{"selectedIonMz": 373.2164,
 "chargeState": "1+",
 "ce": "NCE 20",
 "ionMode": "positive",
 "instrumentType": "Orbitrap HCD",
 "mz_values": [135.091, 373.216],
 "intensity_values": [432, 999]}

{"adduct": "[M+H]+", "formula": "C19H28N6S", "smiles": "CSc1nc(C)c(C)c(N2CCN(Cc3c4c(nn3C)CCC4)CC2)n1"}
